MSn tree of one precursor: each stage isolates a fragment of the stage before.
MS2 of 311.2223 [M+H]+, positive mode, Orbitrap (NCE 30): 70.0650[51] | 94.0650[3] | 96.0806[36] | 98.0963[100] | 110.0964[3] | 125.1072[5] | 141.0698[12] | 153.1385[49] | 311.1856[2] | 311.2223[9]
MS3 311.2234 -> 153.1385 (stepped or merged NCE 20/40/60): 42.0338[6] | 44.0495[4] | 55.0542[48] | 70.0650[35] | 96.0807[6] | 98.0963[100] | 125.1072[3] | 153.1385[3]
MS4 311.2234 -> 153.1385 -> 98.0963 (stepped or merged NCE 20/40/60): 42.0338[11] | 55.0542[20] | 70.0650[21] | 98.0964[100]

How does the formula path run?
C19H27N4+ -(C10H10N2)-> C9H17N2+ -(C3H5N)-> C6H12N+
Chemical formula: C19H26N4
Can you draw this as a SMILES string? C1C(n2c(C3CC3)nc3ccccc32)CN1C1CCN(C)CC1
